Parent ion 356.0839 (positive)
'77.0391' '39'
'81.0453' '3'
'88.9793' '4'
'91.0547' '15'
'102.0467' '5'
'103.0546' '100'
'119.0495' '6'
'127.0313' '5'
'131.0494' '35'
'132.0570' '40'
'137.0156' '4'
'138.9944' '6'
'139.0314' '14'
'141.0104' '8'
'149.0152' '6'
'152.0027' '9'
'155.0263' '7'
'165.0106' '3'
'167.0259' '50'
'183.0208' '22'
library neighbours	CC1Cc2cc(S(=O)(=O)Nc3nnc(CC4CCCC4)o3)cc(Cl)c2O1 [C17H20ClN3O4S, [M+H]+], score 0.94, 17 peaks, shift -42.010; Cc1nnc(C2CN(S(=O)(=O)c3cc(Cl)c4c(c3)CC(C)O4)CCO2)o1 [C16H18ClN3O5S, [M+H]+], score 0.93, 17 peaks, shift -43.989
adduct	[M+H]+
neutral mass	355.0757
candidate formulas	C15H18ClN3O3S (+2.5 ppm), C8H20F2N3O6PS (-3.5 ppm), C16H13N5O3S (+7.6 ppm); 116 CHNOPSFCl formulas within 10 ppm
formula	C15H18ClN3O3S
fragments	167.0259 C9H8ClO+; 103.0546 C8H7+; 77.0391 C6H5+
smiles	CC1Cc2cc(S(=O)(=O)N(C)CCn3cccn3)cc(Cl)c2O1
instrument	Bruker timsTOF Pro 2
collision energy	60 eV
